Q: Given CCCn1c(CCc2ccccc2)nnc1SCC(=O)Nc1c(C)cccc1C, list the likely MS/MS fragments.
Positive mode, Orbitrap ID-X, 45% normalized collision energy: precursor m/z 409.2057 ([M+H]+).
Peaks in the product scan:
ms2 <- data.frame(Mz = c(91.0540, 122.0961, 130.0649, 159.0914, 160.0991, 176.0527, 218.0746, 246.0695, 248.1214, 260.1214, 288.1167, 391.1947, 409.2058),
  height = c(0.04, 0.04, 0.10, 0.14, 0.08, 0.03, 1.00, 0.14, 0.03, 0.08, 0.45, 0.03, 0.02))
